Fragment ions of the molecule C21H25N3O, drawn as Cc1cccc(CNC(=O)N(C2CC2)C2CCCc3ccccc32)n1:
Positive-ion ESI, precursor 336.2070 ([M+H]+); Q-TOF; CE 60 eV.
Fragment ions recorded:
s (>30%): 91.0549 [C7H7+]	106.0656 [C7H8N+]	131.0859 [C10H11+]
m (5-30%): 77.0393 [C6H5+]	79.0551 [C6H7+]	115.0550 [C9H7+]	116.0625 [C9H8+]	123.0923 [C7H11N2+]	129.0704 [C10H9+]
w (<5%): 103.0549 [C8H7+]	124.0765 [C7H10NO+]	149.0715 [C8H9N2O+]
CCS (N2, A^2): 180.3
